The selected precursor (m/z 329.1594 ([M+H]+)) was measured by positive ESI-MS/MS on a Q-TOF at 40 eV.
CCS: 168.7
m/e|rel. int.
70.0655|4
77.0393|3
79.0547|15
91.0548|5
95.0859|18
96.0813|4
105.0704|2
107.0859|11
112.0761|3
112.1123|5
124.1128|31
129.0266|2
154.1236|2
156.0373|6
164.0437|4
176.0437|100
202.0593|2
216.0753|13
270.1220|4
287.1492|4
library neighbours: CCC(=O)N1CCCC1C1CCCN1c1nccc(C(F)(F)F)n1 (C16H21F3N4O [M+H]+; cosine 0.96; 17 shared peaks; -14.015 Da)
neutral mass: 328.1511
candidate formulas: C10H25FN6OS2 (+1.8 ppm), C10H25N4O6P (+2.9 ppm), C15H19F3N4O (+3.1 ppm), C15H27F3S2 (+4.6 ppm), C11H26Cl2N6O (-7.3 ppm); 46 CHNOPSFCl formulas within 10 ppm
formula: C15H19F3N4O
precursor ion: C15H20F3N4O+
fragments: 176.0437 C6H5F3N3+; 124.1128 C8H14N+; 95.0859 C7H11+
smiles: CC(=O)N1CCCC1C1CCCN1c1nccc(C(F)(F)F)n1
